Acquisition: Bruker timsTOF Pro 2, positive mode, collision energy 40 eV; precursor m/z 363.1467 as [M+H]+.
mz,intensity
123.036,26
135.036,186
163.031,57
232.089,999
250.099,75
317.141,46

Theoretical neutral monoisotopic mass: 362.1390
Composition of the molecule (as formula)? C17H19FN4O4
Q: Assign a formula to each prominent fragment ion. 317.141 C16H18FN4O2+, 232.089 C12H11FN3O+
Structure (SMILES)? CCCc1nc(C(=O)N2CCOC(C(=O)O)C2)nn1-c1ccccc1F
